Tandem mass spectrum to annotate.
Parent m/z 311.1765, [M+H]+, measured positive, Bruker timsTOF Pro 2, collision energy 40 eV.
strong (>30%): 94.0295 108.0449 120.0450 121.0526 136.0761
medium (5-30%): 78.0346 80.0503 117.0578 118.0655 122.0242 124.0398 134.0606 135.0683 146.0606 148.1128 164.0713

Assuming [M+H]+, subtracting the adduct gives 311.1765 - 1.0073 = 310.1692 Da for the neutral.
Even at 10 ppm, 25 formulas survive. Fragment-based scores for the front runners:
C16H23FN2O3 -0.2 ppm, 96%
C19H22N2O2 +3.5 ppm, 96%
C16H26N2O2S -7.3 ppm, 96%
Parsimony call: C19H22N2O2 (+3.5 ppm, RDBE 10) beats C16H23FN2O3, which covers the fragments equally but needs more heteroatom kinds.
Proposed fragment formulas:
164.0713 C9H10NO2+, loss of C10H13N
136.0761 C8H10NO+, loss of C11H13NO
135.0683 C8H9NO+, loss of C11H14NO
121.0526 C7H7NO+, loss of C12H16NO
120.0450 C7H6NO+, loss of C12H17NO
108.0449 C6H6NO+, loss of C13H17NO
94.0295 C5H4NO+, loss of C14H19NO
Substructure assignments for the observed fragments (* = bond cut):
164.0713 *C(=O)c1ncccc1OCCC
136.0761 *c1ncccc1OCCC
135.0683 *c1ncccc1OCCC
121.0526 *CCOc1cccnc1*
Formula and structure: C19H22N2O2; C(CC)Oc1cccnc1C(=O)N1CCc2cc(C)c(C)cc21
